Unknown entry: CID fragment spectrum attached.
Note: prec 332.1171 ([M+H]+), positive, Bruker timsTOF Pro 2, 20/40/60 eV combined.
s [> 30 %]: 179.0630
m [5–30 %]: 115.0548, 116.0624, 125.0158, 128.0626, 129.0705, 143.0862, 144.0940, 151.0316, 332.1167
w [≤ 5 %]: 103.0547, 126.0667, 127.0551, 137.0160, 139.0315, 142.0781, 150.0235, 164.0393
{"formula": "C17H18ClN3O2", "smiles": "CC1CC(C(=O)Nc2nccn(C)c2=O)(c2cccc(Cl)c2)C1"}
